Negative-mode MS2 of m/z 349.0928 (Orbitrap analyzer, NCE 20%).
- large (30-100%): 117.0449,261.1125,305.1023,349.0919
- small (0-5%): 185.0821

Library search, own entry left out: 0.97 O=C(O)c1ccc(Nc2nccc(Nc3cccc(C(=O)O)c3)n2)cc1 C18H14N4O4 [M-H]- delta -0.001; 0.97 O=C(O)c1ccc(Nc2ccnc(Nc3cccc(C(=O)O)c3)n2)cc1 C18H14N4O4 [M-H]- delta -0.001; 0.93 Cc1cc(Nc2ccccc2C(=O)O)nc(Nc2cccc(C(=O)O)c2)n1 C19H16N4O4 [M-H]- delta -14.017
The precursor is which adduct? [M-H]-
Formula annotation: C18H14N4O4
Looking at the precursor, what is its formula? C18H13N4O4-
Proposed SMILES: O=C(O)c1cccc(Nc2ccnc(Nc3cccc(C(=O)O)c3)n2)c1
